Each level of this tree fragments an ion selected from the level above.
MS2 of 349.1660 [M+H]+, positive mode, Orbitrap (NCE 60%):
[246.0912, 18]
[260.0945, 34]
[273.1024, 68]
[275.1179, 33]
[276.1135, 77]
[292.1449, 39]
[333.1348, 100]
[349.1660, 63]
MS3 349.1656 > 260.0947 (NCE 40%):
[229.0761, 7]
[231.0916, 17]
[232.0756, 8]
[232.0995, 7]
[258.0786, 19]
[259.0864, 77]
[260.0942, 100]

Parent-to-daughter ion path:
C20H21N4O2+ -(C3H9N2O)-> C17H12N2O+
Which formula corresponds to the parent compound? C20H20N4O2. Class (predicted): Pyridines and derivatives / Bipyridines and oligopyridines. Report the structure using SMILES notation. CCc1c(-c2ccc(C(=O)NC)nc2)cnc(N)c1-c1ccc(O)cc1.
